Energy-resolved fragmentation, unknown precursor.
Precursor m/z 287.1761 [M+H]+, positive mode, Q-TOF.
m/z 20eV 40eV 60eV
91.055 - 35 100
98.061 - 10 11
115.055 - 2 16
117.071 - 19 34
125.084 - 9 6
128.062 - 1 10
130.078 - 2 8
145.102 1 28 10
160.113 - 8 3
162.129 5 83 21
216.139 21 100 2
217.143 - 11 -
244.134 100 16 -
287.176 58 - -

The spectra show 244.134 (C15H18NO2+) as the strongest signal at low energy, with 91.055 (C7H7+) taking its place at high energy.
Determine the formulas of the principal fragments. 244.134 C15H18NO2+; 216.139 C14H18NO+; 162.129 C11H16N+; 145.102 C11H13+; 117.071 C9H9+; 115.055 C9H7+; 98.061 C5H8NO+; 91.055 C7H7+
Formula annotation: C17H22N2O2
Which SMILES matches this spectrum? CN1CC(C(=O)N2CCC(Cc3ccccc3)C2)CC1=O
